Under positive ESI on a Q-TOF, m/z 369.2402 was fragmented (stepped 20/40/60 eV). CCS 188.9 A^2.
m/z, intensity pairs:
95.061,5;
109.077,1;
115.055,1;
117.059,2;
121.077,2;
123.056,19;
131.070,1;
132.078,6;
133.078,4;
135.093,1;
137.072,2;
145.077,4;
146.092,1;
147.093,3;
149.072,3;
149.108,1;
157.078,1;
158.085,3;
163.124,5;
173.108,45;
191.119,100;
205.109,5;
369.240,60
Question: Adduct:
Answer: [M+H]+
Question: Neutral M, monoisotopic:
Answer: 368.2325
Question: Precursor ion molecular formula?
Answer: C20H29N6O+
Question: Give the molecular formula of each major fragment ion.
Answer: 191.119 C11H15N2O+, 173.108 C11H13N2+, 163.124 C10H15N2+, 123.056 C6H7N2O+, 95.061 C5H7N2+
Question: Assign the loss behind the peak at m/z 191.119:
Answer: C9H14N4
Question: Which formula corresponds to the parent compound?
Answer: C20H28N6O
Question: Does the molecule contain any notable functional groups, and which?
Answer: amide, piperidine, pyrazole, pyrimidine
Question: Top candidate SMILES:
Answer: Cn1cc(C(=O)N2CCCC(c3ccnc(N)n3)C2)c(C2CCCCC2)n1
